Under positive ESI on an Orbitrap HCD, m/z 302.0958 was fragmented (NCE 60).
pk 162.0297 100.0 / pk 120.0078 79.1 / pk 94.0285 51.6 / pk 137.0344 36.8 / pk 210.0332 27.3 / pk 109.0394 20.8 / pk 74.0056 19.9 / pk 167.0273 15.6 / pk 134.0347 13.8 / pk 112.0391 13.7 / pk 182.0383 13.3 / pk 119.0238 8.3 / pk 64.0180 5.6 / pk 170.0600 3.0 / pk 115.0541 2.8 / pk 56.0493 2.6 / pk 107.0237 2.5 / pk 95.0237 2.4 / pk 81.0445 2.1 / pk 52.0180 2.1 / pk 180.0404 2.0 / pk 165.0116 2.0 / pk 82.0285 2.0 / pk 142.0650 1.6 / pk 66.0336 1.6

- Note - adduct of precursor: [M+H]+
- What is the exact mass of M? 301.0885
- What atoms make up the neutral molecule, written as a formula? C15H15N3O2S
- Product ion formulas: 210.0332 C8H8N3O2S+; 182.0383 C7H8N3OS+; 167.0273 C7H7N2OS+; 162.0297 C7H4N3O2+; 134.0347 C6H4N3O+
- Annotation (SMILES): CSc1nc(=O)c2c([nH]1)NC(=O)CC2c1ccc(C)cc1
- Name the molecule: 5-(4-methylphenyl)-2-(methylsulfanyl)-3H,4H,5H,6H,7H,8H-pyrido[2,3-d]pyrimidine-4,7-dione
